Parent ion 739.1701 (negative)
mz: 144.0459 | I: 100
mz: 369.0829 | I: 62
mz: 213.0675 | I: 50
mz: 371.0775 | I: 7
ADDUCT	[2M-H]-
NEUTRAL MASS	370.0884
FORMULA	C20H16ClFN2O2
FRAGMENTS	144.0459 C9H6NO-
GROUPS	amide; benzene ring; pyridine; aryl fluoride; aryl chloride
SMILES	O=C(NC1CC(c2ccc(F)c(Cl)c2)C1)c1cc2ccccc2c(=O)[nH]1
NAME	1-oxo-N-[(1r,3r)-3-(3-chloro-4-fluorophenyl)cyclobutyl]-1,2-dihydroisoquinoline-3-carboxamide
INSTRUMENT	Bruker timsTOF Pro 2
COLLISION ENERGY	60 eV
CCS	269.9
